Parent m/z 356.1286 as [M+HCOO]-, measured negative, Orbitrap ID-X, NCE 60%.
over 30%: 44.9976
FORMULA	C14H21N3O3S
SMILES	C1CN(C(=O)OC)CCC1CNC(=O)NCc1cccs1
